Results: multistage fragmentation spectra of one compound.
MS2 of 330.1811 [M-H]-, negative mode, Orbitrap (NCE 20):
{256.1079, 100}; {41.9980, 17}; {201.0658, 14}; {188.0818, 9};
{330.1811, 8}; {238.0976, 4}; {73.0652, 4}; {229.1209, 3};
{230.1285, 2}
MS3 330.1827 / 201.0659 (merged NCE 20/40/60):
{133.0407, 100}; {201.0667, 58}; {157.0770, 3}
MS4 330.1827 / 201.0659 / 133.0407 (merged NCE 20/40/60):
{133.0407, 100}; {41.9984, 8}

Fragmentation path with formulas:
C18H24N3O3-, minus C7H15NO gives C11H9N2O2-, minus C4H4O gives C7H5N2O-
{"formula": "C18H25N3O3", "smiles": "C1C(Nc2ccccc2NC(=O)C2CC2)CN1C(=O)OC(C)(C)C"}
